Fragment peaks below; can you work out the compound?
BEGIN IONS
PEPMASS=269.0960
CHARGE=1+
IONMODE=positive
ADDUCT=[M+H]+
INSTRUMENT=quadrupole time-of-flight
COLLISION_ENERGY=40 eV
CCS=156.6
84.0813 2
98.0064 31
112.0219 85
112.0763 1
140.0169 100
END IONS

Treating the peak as [M+H]+ leaves a neutral of 269.0960 - 1.0073 = 268.0887 Da.
Elemental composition C12H16N2O3S (+2.1 ppm, RDBE 6), picked from 28 formulas within 10 ppm.
Explained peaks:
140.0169 C6H6NOS+, loss of C6H11NO2
112.0219 C5H6NS+, loss of C7H11NO3
98.0064 C4H4NS+, loss of C8H13NO3
Assigned: 1-[3-(1,3-thiazol-2-yl)propanoyl]piperidine-3-carboxylic acid / C12H16N2O3S / O=C(O)C1CCCN(C(=O)CCc2nccs2)C1
